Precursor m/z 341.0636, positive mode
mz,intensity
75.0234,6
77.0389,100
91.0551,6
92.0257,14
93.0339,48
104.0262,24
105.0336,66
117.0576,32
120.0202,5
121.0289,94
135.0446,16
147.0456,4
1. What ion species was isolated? [M+H]+
2. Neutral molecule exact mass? 340.0551
3. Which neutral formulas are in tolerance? C22H12O2S (+1.5 ppm), C14H16N2O4S2 (+3.5 ppm), C11H12N6O5S (-7.8 ppm), C15H13FO8 (-9.2 ppm); 120 CHNOPSFCl formulas within 10 ppm
4. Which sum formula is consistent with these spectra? C14H16N2O4S2
5. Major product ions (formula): 117.0576 C8H7N+, 105.0336 C7H5O+, 104.0262 C7H4O+, 77.0389 C6H5+, 75.0234 C6H3+
6. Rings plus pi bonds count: 8
7. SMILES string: COCCS(=O)(=O)c1ccc(C(=O)N(C)c2nccs2)cc1
8. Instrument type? Bruker timsTOF Pro 2
9. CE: 60 eV
10. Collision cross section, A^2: 181.2
